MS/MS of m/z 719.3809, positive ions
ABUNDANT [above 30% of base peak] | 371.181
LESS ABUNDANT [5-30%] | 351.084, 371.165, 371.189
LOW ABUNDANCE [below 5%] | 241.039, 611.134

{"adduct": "[2M+Na]+", "neutral_mass": "348.1950", "formula": "C21H24N4O", "name": "N-cyclopropyl-N-[1-(naphthalen-2-yl)ethyl]-4-(1H-1,2,4-triazol-1-yl)butanamide", "smiles": "CC(c1ccc2ccccc2c1)N(C(=O)CCCn1cncn1)C1CC1", "instrument": "Bruker timsTOF Pro 2", "collision_energy": "60 eV", "ccs": "255.3"}
